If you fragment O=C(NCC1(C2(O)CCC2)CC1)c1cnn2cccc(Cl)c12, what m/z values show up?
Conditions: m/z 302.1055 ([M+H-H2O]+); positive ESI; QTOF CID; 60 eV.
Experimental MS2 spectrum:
* 179.002 -> 100.0 = C8H4ClN2O+
* 151.006 -> 78.5 = C7H4ClN2+
* 123.995 -> 78.2
* 123.000 -> 9.2
* 116.037 -> 44.8 = C7H4N2+
* 115.030 -> 11.7 = C7H3N2+
* 96.985 -> 5.0
* 91.055 -> 10.5 = C7H7+
* 90.034 -> 5.3
* 79.055 -> 6.4 = C6H7+
* 77.039 -> 6.3 = C6H5+
Collision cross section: 165.6
